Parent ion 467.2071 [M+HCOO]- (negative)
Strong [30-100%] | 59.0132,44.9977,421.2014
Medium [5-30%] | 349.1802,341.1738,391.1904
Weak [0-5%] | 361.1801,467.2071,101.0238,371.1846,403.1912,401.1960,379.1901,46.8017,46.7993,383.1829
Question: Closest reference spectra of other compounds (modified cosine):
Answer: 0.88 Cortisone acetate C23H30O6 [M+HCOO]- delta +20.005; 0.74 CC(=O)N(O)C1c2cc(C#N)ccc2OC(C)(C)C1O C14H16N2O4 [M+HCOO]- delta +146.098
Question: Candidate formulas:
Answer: C19H32F6OS (+2.6 ppm), C15H32ClN8O2P (+3.5 ppm), C23H31FO6 (-3.7 ppm), C14H33F3N6OS2 (-4.8 ppm), C19H28ClFN8 (-4.9 ppm); 59 CHNOPSFCl formulas within 5 ppm
Question: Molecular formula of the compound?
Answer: C23H31FO6
Question: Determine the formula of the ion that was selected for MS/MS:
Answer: C24H32FO8-
Question: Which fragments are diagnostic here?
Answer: 59.0132 = acetate or sugar cross-ring ion
Question: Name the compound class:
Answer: Steroids and steroid derivatives / Pregnane steroids
Question: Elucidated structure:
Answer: C12(C)CCC(=O)C=C1CCC1C3CCC(O)(C(=O)COC(C)=O)C3(C)CC(O)C12F
Question: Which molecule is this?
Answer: Fludrocortisone acetate
Question: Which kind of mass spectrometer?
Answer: Orbitrap ID-X
Question: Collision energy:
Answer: 20% (normalized)
